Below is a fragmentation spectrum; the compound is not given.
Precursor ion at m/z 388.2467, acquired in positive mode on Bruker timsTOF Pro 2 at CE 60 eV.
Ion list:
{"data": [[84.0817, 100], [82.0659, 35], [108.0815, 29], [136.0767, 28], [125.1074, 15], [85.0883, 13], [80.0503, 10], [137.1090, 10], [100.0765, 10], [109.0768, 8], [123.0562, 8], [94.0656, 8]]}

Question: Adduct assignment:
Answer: [M+H]+
Question: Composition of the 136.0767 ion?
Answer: C8H10NO+
Question: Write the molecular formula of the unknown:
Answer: C19H29N7O2
Question: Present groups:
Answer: amide; secondary amine; piperidine
Question: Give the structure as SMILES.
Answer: Cc1c(C(=O)NC(C)c2nc(C3CCCCC3)no2)nnn1C1CCNCC1
